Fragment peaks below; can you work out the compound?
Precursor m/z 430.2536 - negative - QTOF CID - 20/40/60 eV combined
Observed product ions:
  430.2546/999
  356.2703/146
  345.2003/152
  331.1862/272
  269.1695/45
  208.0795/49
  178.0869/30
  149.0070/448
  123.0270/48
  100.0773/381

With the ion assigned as [M-H]-, the free molecule has mass 430.2536 + 1.0073 = 431.2609.
Formula: C24H37N3O2S, +0.5 ppm, RDBE 8 (one of 68 candidates at 10 ppm).
Which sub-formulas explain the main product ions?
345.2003 C20H29N2OS-, loss of C4H7NO
331.1862 C19H27N2OS-, loss of C5H9NO
208.0795 C11H14NOS-, loss of C13H22N2O
149.0070 C8H5OS-, loss of C16H31N3O
123.0270 C7H7S-, loss of C17H29N3O2
100.0773 C5H10NO-, loss of C19H26N2OS
Structural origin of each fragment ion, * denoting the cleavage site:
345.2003 *CSc1ccccc1C(=O)NCC1(N2CCCCC2)CCCCC1
331.1862 *Sc1ccccc1C(=O)NCC1(N2CCCCC2)CCCCC1
208.0795 *c1ccccc1SCC(=O)NC(C)C
123.0270 *CSc1ccccc1*
The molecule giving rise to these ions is C1CCCCC1(CNC(=O)c1ccccc1SCC(=O)NC(C)C)N1CCCCC1 (C24H37N3O2S).
